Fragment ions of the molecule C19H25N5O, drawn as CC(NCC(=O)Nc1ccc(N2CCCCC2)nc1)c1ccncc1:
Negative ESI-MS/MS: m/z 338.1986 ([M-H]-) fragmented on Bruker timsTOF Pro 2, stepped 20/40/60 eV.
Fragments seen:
107.049, 11; 133.065, 28; 176.120, 100 C10H14N3-; 338.200, 80 C19H24N5O-
